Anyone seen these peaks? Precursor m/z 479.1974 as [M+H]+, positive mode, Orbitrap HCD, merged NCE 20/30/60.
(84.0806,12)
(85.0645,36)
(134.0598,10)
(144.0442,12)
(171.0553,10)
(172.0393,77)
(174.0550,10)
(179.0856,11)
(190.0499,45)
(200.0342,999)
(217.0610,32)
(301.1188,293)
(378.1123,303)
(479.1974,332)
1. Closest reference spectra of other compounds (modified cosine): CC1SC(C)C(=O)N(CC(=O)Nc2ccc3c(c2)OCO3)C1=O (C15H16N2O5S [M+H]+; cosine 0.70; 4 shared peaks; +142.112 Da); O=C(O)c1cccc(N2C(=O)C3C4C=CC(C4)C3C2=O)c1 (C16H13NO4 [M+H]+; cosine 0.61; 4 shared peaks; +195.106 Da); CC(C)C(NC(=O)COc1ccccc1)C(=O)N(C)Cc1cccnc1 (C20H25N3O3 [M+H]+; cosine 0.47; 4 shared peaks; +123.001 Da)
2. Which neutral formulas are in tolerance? C30H26N2O4 (+1.8 ppm), C22H31ClN6O2S (-3.4 ppm), C17H28F2N8O4S (-4.4 ppm); 140 CHNOPSFCl formulas within 5 ppm
3. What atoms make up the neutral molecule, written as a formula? C30H26N2O4
4. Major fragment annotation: 378.1123 C25H16NO3+, 301.1188 C16H17N2O4+, 200.0342 C11H6NO3+
5. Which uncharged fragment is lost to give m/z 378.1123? C5H11NO
6. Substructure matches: amide; imide; benzene ring
7. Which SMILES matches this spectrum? c12ccccc1C1c3ccccc3C2C2C(=O)N(c3cccc(C(=O)NCC4CCCO4)c3)C(=O)C12
